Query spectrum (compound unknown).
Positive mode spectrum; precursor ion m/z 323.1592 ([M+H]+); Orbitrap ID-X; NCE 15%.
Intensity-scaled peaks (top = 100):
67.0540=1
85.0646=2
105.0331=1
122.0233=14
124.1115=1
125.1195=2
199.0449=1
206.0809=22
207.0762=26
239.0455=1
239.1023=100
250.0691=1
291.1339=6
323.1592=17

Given [M+H]+, one obtains M = 323.1592 - 1.0073 = 322.1519 Da.
Accurate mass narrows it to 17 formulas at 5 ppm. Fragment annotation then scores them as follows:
C9H19FN8O4 +1.8 ppm, 88%
C14H24F2N2O2S -2.3 ppm, 90%
C16H22N2O5 -2.9 ppm, 99%
C15H28FO2PS -3.9 ppm, 77%
Fragment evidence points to C16H22N2O5; deviation -2.9 ppm, 7 rings plus double bonds.
Main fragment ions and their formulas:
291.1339 C15H19N2O4+, loss of methanol (CH4O)
239.1023 C11H15N2O4+, loss of C5H8O
207.0762 C10H11N2O3+, loss of C6H12O2
206.0809 C11H12NO3+, loss of C5H11NO2
122.0233 C6H4NO2+, loss of C10H19NO3
Interpreted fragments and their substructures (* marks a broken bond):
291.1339 *C(=O)CCCNC(=O)c1ccnc(OC2CCOCC2)c1
239.1023 *Oc1cc(C(=O)NCCCC(=O)OC)ccn1
206.0809 *C(=O)c1ccnc(OC2CCOCC2)c1
122.0233 *Oc1cc(C(*)=O)ccn1
The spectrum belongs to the C16H22N2O5 compound COC(=O)CCCNC(=O)c1ccnc(OC2CCOCC2)c1.
